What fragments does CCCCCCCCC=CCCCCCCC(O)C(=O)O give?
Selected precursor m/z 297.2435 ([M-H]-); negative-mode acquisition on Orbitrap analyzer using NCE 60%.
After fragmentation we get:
251.2369;1.00 C17H31O-
83.0498;0.32 C5H7O-
55.0183;0.31 C3H3O-
249.2209;0.19
84.0210;0.15 C4H4O2-
72.9926;0.15 C2HO3-
